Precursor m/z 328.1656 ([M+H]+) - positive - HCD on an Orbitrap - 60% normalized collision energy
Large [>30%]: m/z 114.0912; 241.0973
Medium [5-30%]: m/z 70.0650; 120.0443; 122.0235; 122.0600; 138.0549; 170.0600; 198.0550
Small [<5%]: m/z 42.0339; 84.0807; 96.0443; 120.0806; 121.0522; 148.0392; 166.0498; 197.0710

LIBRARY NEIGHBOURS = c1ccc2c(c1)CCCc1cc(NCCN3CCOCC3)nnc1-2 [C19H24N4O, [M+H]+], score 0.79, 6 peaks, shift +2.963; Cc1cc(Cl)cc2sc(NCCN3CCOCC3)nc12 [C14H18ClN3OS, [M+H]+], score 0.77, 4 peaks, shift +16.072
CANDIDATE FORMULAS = C18H21N3O3 (+0.1 ppm), C13H21F4N3O2 (+4.1 ppm), C15H28ClF2NS (-4.8 ppm), C16H26NO4P (-5.0 ppm); 19 CHNOPSFCl formulas within 5 ppm
FORMULA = C18H21N3O3
FRAGMENTS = 241.0973 C14H13N2O2+, 198.0550 C12H8NO2+, 138.0549 C7H8NO2+, 114.0912 C6H12NO+, 70.0650 C4H8N+
NEUTRAL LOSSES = C4H9NO (morpholine) to 241.0973
SMILES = O=C(Nc1ccccc1)c1ccc(=O)n(CCN2CCOCC2)c1
NAME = 1-[2-(MORPHOLIN-4-YL)ETHYL]-6-OXO-N-PHENYL-1,6-DIHYDROPYRIDINE-3-CARBOXAMIDE
